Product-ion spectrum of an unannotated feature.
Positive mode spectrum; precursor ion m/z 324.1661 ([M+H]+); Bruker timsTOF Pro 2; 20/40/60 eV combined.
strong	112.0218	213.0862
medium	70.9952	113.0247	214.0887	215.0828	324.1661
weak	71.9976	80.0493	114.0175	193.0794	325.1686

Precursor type [M+H]+; M(neutral) = 324.1661 - 1.0073 = 323.1588 Da.
Filtering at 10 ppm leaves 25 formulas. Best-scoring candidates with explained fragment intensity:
C12H23F2N5OS -1.0 ppm, 91%
C15H22FN5S +2.6 ppm, 96%
C13H24F2N3O2P +4.3 ppm, 93%
The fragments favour C15H22FN5S (+2.6 ppm; RDBE 7).
What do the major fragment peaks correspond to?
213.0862 C10H14FN2S+, loss of C5H9N3
112.0218 C5H6NS+, loss of C10H17FN4
Bond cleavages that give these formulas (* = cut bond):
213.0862 *CC1CC(F)CN1Cc1csc(C)n1
112.0218 *Cc1csc(C)n1
In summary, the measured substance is Cc1nc(CN2CC(F)CC2CN(C)Cc2cc[nH]n2)cs1, of composition C15H22FN5S.
